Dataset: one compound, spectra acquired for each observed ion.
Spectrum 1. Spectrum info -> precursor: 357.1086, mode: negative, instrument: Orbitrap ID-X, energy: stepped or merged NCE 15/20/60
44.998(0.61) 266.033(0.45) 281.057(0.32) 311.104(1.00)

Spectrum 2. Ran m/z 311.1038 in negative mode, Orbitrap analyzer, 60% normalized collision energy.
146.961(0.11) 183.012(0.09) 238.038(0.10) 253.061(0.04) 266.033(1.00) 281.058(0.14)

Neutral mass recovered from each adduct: 312.1104 from 357.1086 as [M+HCOO]-, 312.1111 from 311.1038 as [M-H]-.
Question: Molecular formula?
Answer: C17H16N2O4
Question: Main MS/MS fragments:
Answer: from the [M-H]- precursor, 281.058 C15H9N2O4-; 253.061 C14H9N2O3-
Question: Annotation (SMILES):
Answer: COc1ccc(-c2nc3ccc(NC(C)=O)cc3o2)cc1OC
